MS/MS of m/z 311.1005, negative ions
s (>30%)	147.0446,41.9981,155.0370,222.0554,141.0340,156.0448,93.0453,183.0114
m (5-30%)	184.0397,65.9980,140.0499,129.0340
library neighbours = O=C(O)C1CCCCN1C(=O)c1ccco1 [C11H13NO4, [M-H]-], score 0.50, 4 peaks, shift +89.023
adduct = [M-H]-
formula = C15H15F3N2O2
rdbe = 8
smiles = N#CCCCNC(=O)C1Cc2ccccc2OC1C(F)(F)F
instrument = Orbitrap ID-X
collision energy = 60% (normalized)
